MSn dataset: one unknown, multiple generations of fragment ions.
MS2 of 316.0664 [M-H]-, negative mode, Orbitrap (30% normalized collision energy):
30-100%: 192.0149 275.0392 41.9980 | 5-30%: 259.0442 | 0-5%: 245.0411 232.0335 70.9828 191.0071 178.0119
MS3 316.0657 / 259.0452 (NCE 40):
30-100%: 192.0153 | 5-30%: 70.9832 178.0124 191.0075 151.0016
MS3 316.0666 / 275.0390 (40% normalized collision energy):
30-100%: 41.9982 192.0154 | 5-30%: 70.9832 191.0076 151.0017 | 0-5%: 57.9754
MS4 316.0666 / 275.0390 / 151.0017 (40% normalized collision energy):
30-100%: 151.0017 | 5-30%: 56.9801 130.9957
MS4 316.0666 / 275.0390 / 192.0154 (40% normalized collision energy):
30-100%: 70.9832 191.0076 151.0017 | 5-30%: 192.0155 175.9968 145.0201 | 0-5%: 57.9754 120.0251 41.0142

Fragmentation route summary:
C14H11FN5OS-, minus C2H3N gives C12H8FN4OS-, minus C3H3N2O gives C9H5FN2S-
Predicted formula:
C14H12FN5OS
Structure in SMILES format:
CC(=NNc1nc(-c2ccc(F)cc2)cs1)c1nonc1C
